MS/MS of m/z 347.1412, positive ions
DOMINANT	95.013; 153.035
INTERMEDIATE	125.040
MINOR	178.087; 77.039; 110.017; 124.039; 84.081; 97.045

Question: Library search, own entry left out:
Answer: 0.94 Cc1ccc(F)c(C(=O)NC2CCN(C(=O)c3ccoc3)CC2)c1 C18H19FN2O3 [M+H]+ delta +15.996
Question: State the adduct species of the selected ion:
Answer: [M+H]+
Question: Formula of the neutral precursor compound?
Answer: C18H19FN2O4
Question: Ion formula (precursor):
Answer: C18H20FN2O4+
Question: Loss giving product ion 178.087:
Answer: C8H8FNO2
Question: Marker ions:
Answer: 77.039 = phenyl
Question: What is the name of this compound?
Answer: 2-fluoro-N-[1-(furan-3-carbonyl)piperidin-4-yl]-3-methoxybenzamide
Question: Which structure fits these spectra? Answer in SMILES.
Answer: C1CN(C(=O)c2ccoc2)CCC1NC(=O)c1cccc(OC)c1F
Question: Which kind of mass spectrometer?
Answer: Bruker timsTOF Pro 2
Question: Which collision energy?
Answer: 40 eV
Question: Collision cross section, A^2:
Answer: 181.8
